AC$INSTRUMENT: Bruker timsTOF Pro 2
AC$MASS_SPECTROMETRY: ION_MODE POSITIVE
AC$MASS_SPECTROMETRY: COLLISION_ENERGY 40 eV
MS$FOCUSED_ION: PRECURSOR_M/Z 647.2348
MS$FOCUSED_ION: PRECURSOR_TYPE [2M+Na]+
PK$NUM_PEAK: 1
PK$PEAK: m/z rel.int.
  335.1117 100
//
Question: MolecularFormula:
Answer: C16H16N4O3
